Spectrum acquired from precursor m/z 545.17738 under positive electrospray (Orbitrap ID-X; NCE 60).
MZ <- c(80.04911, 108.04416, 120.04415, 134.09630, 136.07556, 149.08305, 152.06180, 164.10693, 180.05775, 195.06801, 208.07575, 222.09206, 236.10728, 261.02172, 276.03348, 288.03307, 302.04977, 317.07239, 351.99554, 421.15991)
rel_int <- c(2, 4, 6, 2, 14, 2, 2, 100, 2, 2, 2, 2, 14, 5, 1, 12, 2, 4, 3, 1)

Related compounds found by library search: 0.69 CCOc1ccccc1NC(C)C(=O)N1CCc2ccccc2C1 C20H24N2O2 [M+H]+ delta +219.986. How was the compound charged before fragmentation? [M+H]+. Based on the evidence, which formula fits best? C27H33N2O6S2+. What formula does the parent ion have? C27H33N2O6S2+. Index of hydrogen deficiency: 13. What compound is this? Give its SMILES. CCN(CC)c1ccc(C(=C2C=CC(=[N+](CC)CC)C=C2)c2cc(S(=O)(=O)O)ccc2S(=O)(=O)O)cc1.
